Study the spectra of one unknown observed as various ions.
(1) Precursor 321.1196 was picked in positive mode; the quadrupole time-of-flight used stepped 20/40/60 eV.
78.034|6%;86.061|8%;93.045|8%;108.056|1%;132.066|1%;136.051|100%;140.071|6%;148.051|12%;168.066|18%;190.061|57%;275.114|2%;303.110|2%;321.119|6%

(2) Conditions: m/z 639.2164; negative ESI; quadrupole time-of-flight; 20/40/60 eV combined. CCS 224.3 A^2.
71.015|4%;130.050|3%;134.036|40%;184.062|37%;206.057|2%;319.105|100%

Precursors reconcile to 320.1123 from 321.1196 as [M+H]+, 320.1118 from 639.2164 as [2M-H]-.
FORMULA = C14H16N4O5
FRAGMENTS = from the [2M-H]- precursor, 319.105 C14H15N4O5-; 184.062 C8H10NO4-; 134.036 C6H4N3O-; 71.015 C3H3O2-
NAME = 4-(3-{3-oxo-2H,3H-[1,2,4]triazolo[4,3-a]pyridin-2-yl}propanoyl)morpholine-3-carboxylic acid
SMILES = O=C(O)C1COCCN1C(=O)CCn1nc2ccccn2c1=O
